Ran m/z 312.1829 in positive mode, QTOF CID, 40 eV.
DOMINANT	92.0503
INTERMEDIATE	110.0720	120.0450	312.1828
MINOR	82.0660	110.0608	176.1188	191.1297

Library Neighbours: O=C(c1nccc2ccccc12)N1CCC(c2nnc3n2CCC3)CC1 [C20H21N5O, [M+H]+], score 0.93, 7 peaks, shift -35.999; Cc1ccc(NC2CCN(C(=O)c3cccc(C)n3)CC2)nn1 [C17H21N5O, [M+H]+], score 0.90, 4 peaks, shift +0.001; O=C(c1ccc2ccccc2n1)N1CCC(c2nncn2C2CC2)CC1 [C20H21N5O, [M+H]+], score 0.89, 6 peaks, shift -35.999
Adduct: [M+H]+
Formula: C17H21N5O
Precursor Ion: C17H22N5O+
Groups: amide; pyridine; piperidine
Smiles: Cc1cccc(C(=O)N2CCC(c3nnc4n3CCC4)CC2)n1
